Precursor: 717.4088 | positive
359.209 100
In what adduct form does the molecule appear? [2M+H]+
Based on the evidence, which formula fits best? C19H26N4O3
Instrument: Bruker timsTOF Pro 2
Energy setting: 20 eV
CCS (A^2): 266.9
